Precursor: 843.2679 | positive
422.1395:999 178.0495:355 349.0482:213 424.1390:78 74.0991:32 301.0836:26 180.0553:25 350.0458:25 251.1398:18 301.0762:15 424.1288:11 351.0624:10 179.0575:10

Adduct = [2M+H]+
Formula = C19H23N3O6S
Smiles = c1(OCC(N)=O)cccc(C(=O)Nc2cc(S(=O)(=O)N(CC)CC)ccc2O)c1
Instrument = Bruker timsTOF Pro 2
Collision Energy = 40 eV
Ccs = 271.2
